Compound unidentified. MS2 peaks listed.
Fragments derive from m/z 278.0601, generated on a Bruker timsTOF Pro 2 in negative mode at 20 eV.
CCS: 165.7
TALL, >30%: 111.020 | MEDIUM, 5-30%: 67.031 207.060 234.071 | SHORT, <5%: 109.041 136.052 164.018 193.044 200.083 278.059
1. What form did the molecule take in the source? [M-H]-
2. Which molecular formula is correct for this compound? C12H13N3O3S
3. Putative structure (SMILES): Cc1csc(C(=O)NCCn2cnc(C(=O)O)c2)c1
4. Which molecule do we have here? 1-{2-[(4-methylthiophen-2-yl)formamido]ethyl}-1H-imidazole-4-carboxylic acid
